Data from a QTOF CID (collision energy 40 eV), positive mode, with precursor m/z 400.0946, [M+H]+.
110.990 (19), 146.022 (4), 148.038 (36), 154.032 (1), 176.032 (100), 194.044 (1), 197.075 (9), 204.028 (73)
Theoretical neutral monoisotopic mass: 399.0864. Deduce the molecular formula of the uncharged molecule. C17H16F3N3O3S. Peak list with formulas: 176.032 C7H5F3NO+; 148.038 C6H5F3N+; 110.990 C5H3OS+. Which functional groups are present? amide; pyridine; piperazine; thiophene; trifluoromethyl. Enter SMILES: O=C(Cn1cc(C(F)(F)F)ccc1=O)N1CCN(C(=O)c2cccs2)CC1. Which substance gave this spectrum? 1-{2-oxo-2-[4-(thiophene-2-carbonyl)piperazin-1-yl]ethyl}-5-(trifluoromethyl)-1,2-dihydropyridin-2-one.
